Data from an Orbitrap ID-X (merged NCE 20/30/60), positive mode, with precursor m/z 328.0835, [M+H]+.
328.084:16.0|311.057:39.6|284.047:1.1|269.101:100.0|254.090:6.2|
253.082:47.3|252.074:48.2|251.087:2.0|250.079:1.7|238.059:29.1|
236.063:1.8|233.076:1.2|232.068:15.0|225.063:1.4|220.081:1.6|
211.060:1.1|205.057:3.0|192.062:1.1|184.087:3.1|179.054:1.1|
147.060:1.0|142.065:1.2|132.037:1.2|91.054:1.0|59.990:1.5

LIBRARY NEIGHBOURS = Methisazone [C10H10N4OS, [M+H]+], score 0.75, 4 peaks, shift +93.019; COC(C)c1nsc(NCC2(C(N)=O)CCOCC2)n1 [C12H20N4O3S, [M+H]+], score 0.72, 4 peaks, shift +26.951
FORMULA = C13H12F3N5S
FRAGMENTS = 311.057 C13H10F3N4S+, 269.101 C12H12F3N4+, 254.090 C12H11F3N3+, 253.082 C12H10F3N3+, 252.074 C12H9F3N3+, 238.059 C11H7F3N3+, 232.068 C12H8F2N3+, 184.087 C11H10N3+
RDBE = 9
GROUPS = benzene ring; pyrimidine; trifluoromethyl
SMILES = c1(C)cccc(-c2cc(C(F)(F)F)nc(NNC(N)=S)n2)c1
NAME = 2-Thiosemicarbazido-6-(m-tolyl)-4-(trifluoromethyl)pyrimidine
